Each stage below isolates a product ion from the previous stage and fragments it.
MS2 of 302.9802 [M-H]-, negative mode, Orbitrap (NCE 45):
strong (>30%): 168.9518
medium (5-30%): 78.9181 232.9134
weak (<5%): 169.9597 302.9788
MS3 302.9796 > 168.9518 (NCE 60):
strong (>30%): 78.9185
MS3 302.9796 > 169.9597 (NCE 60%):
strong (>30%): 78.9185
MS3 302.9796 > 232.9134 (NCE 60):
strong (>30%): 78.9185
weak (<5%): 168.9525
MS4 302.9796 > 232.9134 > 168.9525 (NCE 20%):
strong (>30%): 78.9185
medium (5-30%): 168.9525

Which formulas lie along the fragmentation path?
C10H12BrN2O2S- -(C4H8N)-> C6H4BrNO2S- -(O2S)-> C6H4BrN-
{"formula": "C10H13BrN2O2S", "name": "N-(4-bromophenyl)pyrrolidine-1-sulfonamide", "smiles": "O=S(=O)(Nc1ccc(Br)cc1)N1CCCC1"}
